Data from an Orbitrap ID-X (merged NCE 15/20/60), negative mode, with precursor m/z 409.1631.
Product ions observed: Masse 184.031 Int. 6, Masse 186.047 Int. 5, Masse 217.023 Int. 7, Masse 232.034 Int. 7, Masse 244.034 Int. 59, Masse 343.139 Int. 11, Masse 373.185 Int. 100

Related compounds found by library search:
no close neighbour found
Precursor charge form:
[M+Cl]-
Which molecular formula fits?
C20H27FN4S
What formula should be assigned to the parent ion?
C20H27ClFN4S-
Substructures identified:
tertiary amine, nitrile, thioether, benzene ring, pyridine, aryl fluoride
Translate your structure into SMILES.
CCN(CC)CCCC(C)Nc1c(C#N)c(SC)nc2ccc(F)cc12
